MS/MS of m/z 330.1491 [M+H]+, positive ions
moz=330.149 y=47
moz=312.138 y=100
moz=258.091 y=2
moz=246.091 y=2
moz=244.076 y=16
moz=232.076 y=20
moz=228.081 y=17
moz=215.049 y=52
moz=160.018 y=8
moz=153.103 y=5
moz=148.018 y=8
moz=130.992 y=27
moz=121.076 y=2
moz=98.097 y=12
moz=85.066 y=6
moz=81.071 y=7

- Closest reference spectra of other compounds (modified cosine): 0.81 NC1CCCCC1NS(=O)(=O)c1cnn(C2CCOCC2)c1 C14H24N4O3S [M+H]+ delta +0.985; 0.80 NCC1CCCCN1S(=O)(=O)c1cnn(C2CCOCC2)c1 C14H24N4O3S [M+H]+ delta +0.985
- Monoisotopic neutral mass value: 329.1409
- What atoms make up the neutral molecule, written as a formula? C14H23N3O4S
- Give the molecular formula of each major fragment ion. 312.138 C14H22N3O3S+, 244.076 C9H14N3O3S+, 232.076 C8H14N3O3S+, 228.081 C9H14N3O2S+, 215.049 C8H11N2O3S+, 130.992 C3H3N2O2S+, 98.097 C6H12N+, 81.071 C6H9+
- Which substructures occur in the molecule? alcohol; sulfonamide; pyrazole
- What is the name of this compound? N-[(1S,2S)-2-hydroxycyclohexyl]-1-(oxan-4-yl)-1H-pyrazole-4-sulfonamide
- Inferred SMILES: O=S(=O)(NC1CCCCC1O)c1cnn(C2CCOCC2)c1
- Which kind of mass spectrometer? Bruker timsTOF Pro 2
- CE: stepped 20/40/60 eV
- Collision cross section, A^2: 180.1
